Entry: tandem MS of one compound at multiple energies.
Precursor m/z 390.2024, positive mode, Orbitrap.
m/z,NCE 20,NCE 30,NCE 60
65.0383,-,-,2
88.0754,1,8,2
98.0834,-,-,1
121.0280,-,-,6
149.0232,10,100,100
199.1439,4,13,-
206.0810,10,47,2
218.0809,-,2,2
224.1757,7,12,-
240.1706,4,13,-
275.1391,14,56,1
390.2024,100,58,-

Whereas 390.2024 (C20H28N3O5+) is the most intense fragment under gentle conditions, 149.0232 (C8H5O3+) prevails under harsh ones.
{"adduct": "[M+H]+", "fragments": "275.1391 C15H19N2O3+; 240.1706 C12H22N3O2+; 224.1757 C12H22N3O+; 206.0810 C11H12NO3+; 199.1439 C10H19N2O2+; 149.0232 C8H5O3+", "formula": "C20H27N3O5", "smiles": "COCCN1CCC(N2CCCN(C(=O)c3ccc4c(c3)OCO4)CC2)C1=O", "name": "3-[4-(2H-1,3-BENZODIOXOLE-5-CARBONYL)-1,4-DIAZEPAN-1-YL]-1-(2-METHOXYETHYL)PYRROLIDIN-2-ONE"}
